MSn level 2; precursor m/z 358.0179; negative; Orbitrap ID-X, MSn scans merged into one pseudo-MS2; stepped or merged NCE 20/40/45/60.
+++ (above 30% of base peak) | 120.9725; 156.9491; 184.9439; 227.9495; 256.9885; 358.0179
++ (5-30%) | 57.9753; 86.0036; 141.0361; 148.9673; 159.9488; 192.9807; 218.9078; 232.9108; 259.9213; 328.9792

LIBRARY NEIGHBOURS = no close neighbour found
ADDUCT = [M-H]-
NEUTRAL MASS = 359.0262
CANDIDATE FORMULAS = C14H15Cl2N3O2S (-2.9 ppm), C7H14ClF4N5OS2 (-3.5 ppm), C13H11F6NS2 (+4.1 ppm), C10H11Cl2N9S (+4.6 ppm), C22H11Cl2N (-4.7 ppm); 70 CHNOPSFCl formulas within 5 ppm
FORMULA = C14H15Cl2N3O2S
PRECURSOR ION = C14H14Cl2N3O2S-
SMILES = s1c(NC(=O)c2cc(Cl)c(OCC)c(Cl)c2)nnc1C(C)C
